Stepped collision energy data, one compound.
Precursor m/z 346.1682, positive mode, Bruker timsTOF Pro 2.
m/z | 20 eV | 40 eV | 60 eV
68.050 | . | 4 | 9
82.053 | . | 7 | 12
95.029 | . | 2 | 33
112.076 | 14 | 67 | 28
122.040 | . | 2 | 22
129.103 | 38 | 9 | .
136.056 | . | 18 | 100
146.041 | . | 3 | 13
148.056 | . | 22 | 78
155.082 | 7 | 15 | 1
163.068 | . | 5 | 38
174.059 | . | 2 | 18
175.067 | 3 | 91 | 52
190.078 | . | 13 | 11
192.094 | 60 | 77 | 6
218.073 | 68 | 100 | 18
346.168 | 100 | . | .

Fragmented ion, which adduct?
[M+H]+
Formula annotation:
C17H20FN5O2
Structure, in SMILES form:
Cc1c(NC(=O)NCCC2CNC(=O)C2)cnn1-c1ccc(F)cc1
